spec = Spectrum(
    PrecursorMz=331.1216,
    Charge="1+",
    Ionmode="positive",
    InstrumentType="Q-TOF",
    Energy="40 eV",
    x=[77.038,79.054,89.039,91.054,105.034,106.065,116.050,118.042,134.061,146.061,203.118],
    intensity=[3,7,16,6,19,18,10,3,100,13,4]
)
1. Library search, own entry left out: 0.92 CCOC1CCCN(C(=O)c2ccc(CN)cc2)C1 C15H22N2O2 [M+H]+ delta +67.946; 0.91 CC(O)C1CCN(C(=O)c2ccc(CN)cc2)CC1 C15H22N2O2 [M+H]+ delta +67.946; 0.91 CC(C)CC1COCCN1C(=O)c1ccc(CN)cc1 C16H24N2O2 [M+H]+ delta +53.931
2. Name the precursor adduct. [M+H]+
3. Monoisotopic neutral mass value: 330.1135
4. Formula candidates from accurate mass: C12H23FO7S (-1.6 ppm), C18H19ClN2O2 (+2.5 ppm), C10H24Cl2N6S (-5.1 ppm), C11H24ClN2O5P (+9.7 ppm); 69 CHNOPSFCl formulas within 10 ppm
5. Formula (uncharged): C18H19ClN2O2
6. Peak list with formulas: 146.061 C9H8NO+; 134.061 C8H8NO+; 106.065 C7H8N+; 105.034 C7H5O+; 89.039 C7H5+
7. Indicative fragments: 105.034 = benzoyl, 91.054 = benzyl/tropylium, 77.038 = phenyl
8. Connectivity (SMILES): NCc1ccc(C(=O)N2CCC(Oc3ccccc3Cl)C2)cc1
